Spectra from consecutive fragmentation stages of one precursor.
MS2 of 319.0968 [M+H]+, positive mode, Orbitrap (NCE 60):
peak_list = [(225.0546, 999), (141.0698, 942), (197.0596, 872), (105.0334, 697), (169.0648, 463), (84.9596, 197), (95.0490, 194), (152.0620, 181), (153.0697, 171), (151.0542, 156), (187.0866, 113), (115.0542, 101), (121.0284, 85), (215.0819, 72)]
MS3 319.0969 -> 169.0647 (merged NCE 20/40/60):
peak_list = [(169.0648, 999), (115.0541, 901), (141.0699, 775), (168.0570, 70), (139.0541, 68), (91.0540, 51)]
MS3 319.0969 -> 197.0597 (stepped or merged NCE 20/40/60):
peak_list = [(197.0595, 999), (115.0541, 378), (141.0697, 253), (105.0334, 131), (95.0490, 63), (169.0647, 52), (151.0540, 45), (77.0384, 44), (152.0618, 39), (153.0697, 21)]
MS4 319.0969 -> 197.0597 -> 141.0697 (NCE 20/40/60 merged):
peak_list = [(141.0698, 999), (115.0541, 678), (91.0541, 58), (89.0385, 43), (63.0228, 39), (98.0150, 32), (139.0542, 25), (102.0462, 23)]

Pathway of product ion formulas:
C20H15O4+ -(C8H6O3)-> C12H9O+
C20H15O4+ -(C7H6O2)-> C13H9O2+ -(C2O2)-> C11H9+
- What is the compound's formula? C20H14O4
- Give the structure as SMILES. O=C1OC(c2ccc(O)cc2)(c2ccc(O)cc2)c2ccccc21
- Assigned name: phenolphthalein
